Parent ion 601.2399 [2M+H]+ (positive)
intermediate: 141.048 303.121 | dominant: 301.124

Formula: C14H16N6S
Precursor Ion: C28H33N12S2+
Fragments: 301.124 C14H17N6S+; 141.048 C6H9N2S+
Smiles: Cc1ccc(-n2nnnc2SCCCc2cn[nH]c2)cc1
Instrument: Bruker timsTOF Pro 2
Collision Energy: 20 eV
Ccs: 254.0
